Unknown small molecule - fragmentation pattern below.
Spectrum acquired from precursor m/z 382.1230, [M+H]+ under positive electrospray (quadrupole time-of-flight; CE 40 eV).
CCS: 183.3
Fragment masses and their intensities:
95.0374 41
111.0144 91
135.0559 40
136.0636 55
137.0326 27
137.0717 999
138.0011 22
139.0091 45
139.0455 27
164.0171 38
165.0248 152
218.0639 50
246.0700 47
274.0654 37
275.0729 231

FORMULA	C20H19N3O3S
SMILES	Cc1ccc(OCc2nc(CC(=O)N3CCOc4ccncc43)cs2)cc1
